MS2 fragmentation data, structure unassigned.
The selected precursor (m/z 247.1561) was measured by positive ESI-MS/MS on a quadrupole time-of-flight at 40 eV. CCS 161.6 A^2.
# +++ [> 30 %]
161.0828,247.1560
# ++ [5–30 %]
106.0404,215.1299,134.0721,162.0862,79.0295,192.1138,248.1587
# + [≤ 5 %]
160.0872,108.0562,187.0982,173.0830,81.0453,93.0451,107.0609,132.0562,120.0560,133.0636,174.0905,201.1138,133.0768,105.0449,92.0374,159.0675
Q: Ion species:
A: [M+H]+
Q: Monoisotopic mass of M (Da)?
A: 246.1481
Q: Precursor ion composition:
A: C13H19N4O+
Q: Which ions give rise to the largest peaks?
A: 215.1299 C12H15N4+; 192.1138 C10H14N3O+; 161.0828 C8H9N4+; 134.0721 C7H8N3+; 106.0404 C5H4N3+
Q: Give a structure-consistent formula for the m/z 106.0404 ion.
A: C5H4N3+
Q: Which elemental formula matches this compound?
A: C13H18N4O
Q: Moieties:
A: methoxy, aniline nitrogen, nitrile, piperidine, pyrimidine
Q: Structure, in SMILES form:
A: CCc1nc(C#N)cc(N2CCC(OC)CC2)n1
